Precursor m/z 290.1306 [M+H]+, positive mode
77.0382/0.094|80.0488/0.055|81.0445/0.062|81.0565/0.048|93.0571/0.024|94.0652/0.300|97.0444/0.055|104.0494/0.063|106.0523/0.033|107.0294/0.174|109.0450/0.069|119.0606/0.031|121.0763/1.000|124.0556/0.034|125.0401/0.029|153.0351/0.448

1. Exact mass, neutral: 289.1227
2. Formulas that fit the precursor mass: C15H16FN3O2 (+2.3 ppm), C14H21ClFNO2 (-4.0 ppm), C9H18F3N3O4 (-5.6 ppm), C11H22ClF2NO3 (-8.0 ppm); 25 CHNOPSFCl formulas within 10 ppm
3. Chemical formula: C15H16FN3O2
4. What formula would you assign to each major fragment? 153.0351 C8H6FO2+, 121.0763 C7H9N2+, 109.0450 C7H6F+, 107.0294 C7H4F+, 104.0494 C7H6N+, 94.0652 C6H8N+, 81.0445 C4H5N2+, 77.0382 C6H5+
5. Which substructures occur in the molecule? amide; alcohol; benzene ring; pyrazole; aryl fluoride
6. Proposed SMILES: O=C(NC1CCc2[nH]ncc2C1)c1ccc(CO)c(F)c1
7. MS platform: Bruker timsTOF Pro 2
8. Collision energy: 40 eV
9. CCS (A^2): 176.2
